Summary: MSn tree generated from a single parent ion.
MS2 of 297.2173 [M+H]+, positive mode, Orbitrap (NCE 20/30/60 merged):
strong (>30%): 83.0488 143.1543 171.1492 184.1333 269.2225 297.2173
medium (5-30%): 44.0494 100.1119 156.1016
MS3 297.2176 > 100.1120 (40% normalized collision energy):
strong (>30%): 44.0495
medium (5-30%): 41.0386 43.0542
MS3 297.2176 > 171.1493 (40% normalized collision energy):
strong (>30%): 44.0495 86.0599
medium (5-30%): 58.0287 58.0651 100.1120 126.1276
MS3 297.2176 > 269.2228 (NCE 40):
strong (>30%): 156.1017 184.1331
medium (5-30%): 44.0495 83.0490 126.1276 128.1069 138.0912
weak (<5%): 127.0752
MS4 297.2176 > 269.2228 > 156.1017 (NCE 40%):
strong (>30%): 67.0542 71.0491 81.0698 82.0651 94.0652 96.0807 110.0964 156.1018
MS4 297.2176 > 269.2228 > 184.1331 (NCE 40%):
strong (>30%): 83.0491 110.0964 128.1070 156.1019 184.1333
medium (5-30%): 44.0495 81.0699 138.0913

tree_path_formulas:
C16H29N2O3+ -(C10H15NO3)-> C6H14N+
C16H29N2O3+ -(C7H10O2)-> C9H19N2O+
C16H29N2O3+ -(CO)-> C15H29N2O2+ -(C7H15N)-> C8H14NO2+
C16H29N2O3+ -(CO)-> C15H29N2O2+ -(C5H11N)-> C10H18NO2+
{"formula": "C16H28N2O3", "smiles": "CC(C)CC1C(=O)NCCCN1C(=O)CCC1CCOC1"}
